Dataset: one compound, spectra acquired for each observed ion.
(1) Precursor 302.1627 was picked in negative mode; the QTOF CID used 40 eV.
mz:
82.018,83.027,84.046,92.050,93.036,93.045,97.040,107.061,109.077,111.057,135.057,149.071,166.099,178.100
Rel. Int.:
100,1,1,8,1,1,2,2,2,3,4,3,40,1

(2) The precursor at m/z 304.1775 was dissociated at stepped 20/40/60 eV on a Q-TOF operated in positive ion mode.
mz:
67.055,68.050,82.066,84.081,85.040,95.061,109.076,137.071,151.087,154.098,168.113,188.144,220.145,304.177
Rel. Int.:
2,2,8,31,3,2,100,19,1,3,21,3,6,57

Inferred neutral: 303.1700 from 302.1627 as [M-H]-, 303.1702 from 304.1775 as [M+H]+
formula	C15H21N5O2
fragments	from the [M-H]- precursor, 166.099 C8H12N3O-, 149.071 C8H9N2O-, 135.057 C7H7N2O-, 92.050 C6H6N-
smiles	C1(NC(=O)Cc2cnn(C)c2C)CCCC1Oc1cn[nH]c1
